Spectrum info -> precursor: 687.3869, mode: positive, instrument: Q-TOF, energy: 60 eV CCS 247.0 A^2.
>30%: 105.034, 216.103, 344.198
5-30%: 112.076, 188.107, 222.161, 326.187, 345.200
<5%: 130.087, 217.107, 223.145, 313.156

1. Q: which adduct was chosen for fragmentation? [2M+H]+
2. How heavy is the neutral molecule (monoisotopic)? 343.1896
3. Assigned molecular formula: C19H25N3O3
4. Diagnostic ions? 105.034 = benzoyl
5. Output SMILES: C1(=O)CCC(NC(=O)C2CCCN(C(=O)c3ccccc3)C2)CN1C
